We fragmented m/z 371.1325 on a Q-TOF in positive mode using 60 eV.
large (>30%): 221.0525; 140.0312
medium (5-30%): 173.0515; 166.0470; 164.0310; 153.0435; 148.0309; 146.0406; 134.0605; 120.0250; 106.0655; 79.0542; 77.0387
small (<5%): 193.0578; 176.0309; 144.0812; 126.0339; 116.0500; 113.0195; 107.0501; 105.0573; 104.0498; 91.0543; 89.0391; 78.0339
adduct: [M+H]+
neutral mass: 370.1241
precursor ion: C19H17F2N4O2+
fragments: 221.0525 C11H7F2N2O+; 173.0515 C10H6FN2+; 134.0605 C8H8NO+; 106.0655 C7H8N+; 79.0542 C6H7+
diagnostic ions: 77.0387 = phenyl
formula: C19H16F2N4O2
rdbe: 13
groups: amide; benzene ring; pyrazole; aryl fluoride
smiles: C(N)(=O)c1cccc(CNC(=O)c2nn(-c3c(F)cccc3F)cc2C)c1
name: N-[(3-carbamoylphenyl)methyl]-1-(2,6-difluorophenyl)-4-methyl-1H-pyrazole-3-carboxamide
